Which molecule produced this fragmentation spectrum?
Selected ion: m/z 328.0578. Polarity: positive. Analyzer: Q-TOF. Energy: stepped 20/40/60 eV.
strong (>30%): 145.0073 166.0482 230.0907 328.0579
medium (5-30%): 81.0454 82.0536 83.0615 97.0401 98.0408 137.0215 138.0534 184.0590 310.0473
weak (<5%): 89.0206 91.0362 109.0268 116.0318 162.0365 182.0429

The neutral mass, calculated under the [M+H]+ assumption, is 328.0578 - 1.0073 = 327.0505 Da.
Taking C10H12F3N3O4S from the 86 candidates at 10 ppm (+1.4 ppm error, RDBE 5).
Which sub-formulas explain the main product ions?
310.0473 C10H11F3N3O3S+, loss of water (H2O)
166.0482 C6H7F3NO+, loss of C4H6N2O3S
138.0534 C5H7F3N+, loss of C5H6N2O4S
137.0215 C5H4F3O+, loss of C5H9N3O3S
83.0615 C4H7N2+, loss of C6H6F3NO4S
82.0536 C4H6N2+, loss of C6H7F3NO4S
The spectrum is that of rac-(3R,4R)-1-[(5-methyl-1H-pyrazol-4-yl)sulfonyl]-4-(trifluoromethyl)pyrrolidine-3-carboxylic acid, C10H12F3N3O4S, SMILES Cc1[nH]ncc1S(=O)(=O)N1CC(C(=O)O)C(C(F)(F)F)C1.
